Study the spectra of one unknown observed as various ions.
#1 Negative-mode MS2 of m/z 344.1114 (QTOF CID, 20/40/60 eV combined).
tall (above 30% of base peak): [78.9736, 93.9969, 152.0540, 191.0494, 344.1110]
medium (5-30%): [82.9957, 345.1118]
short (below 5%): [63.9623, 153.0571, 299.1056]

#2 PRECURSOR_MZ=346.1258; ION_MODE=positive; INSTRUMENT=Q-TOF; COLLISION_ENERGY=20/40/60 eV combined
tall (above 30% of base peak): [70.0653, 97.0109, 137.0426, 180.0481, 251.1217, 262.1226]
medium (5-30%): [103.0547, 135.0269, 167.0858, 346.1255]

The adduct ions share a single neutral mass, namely 345.1187 from 344.1114 as [M-H]-; 345.1185 from 346.1258 as [M+H]+.
Formula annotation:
C14H23N3O3S2
Q: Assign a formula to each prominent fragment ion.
from the [M+H]+ precursor, 262.1226 C10H20N3O3S+; 251.1217 C13H19N2OS+; 180.0481 C9H10NOS+; 137.0426 C8H9S+; 70.0653 C4H8N+
Suggested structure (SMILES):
CC(C)(CNC(=O)N1CCCC1c1cccs1)NS(C)(=O)=O
